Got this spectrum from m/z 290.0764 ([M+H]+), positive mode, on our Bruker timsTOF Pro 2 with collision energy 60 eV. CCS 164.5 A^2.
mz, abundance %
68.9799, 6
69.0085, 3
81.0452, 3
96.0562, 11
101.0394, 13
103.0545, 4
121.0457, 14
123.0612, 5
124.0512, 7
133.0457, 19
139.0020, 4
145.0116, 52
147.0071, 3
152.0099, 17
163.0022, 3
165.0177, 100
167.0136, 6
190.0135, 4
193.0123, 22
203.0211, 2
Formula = C14H12FN3OS
Smiles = Cc1c(C(=O)Nc2ccn(C)n2)sc2cccc(F)c12
